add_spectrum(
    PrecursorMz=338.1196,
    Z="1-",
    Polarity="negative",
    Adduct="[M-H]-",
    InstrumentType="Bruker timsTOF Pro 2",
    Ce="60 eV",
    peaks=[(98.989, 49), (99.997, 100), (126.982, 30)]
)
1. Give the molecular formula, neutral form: C15H19ClFN5O
2. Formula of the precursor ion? C15H18ClFN5O-
3. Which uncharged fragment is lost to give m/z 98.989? C11H16FN4O
4. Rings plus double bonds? 8
5. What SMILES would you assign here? Cn1nccc1CN1CC(F)CC1CNC(=O)c1cc(Cl)c[nH]1
